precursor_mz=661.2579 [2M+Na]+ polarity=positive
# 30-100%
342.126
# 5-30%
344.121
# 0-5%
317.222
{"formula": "C16H21N3O2S", "precursor_ion": "C32H42N6NaO4S2+", "instrument": "Bruker timsTOF Pro 2", "collision_energy": "stepped 20/40/60 eV", "ccs": "253.3"}
